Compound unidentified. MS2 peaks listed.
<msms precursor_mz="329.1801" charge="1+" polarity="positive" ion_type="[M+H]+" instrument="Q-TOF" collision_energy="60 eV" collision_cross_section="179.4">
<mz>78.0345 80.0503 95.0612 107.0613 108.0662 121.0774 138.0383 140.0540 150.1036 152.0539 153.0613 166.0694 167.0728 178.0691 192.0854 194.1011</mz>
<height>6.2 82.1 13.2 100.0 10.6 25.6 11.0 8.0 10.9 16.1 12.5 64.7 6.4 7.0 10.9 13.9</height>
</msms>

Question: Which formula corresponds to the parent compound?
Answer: C18H24N4S
Question: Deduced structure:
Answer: Nc1cc(CN2CCCC(c3nc4c(s3)CCCC4)C2)ccn1
